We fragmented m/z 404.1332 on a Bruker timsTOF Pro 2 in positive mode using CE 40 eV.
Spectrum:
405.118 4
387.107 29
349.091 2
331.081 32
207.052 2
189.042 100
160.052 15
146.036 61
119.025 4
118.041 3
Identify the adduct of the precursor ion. [M+H]+
Determine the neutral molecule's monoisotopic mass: 403.1256
Formula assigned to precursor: C19H17F3N5O2+
Annotate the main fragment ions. 387.107 C19H14F3N4O2+; 331.081 C16H10F3N4O+; 189.042 C8H5N4O2+
Annotate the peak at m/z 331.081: C16H10F3N4O+
List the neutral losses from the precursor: H3N (ammonia) to 387.107
What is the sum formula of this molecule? C19H16F3N5O2
Hydrogen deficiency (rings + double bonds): 13
Does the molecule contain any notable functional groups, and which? amide, benzene ring, pyrazole, pyrimidine, trifluoromethyl
Elucidated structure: NC(=O)c1cnn2c(C(=O)NC3(c4cccc(C(F)(F)F)c4)CCC3)ccnc12
